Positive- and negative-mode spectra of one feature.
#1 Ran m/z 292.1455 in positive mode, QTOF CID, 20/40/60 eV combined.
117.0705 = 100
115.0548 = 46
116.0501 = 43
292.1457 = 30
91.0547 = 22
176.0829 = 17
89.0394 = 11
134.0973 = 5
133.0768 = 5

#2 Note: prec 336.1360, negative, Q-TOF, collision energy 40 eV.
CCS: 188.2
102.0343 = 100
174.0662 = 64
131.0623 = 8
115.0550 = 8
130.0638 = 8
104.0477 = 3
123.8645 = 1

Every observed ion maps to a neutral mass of 291.1382 from 292.1455 as [M+H]+, 291.1378 from 336.1360 as [M+HCOO]-.
Candidate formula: C18H17N3O
Fragment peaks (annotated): from the [M+H]+ precursor, 176.0829 C9H10N3O+, 117.0705 C9H9+, 116.0501 C8H6N+, 115.0548 C9H7+, 91.0547 C7H7+
Please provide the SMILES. N#Cc1ccc(CNC(=O)NC2Cc3ccccc3C2)cc1
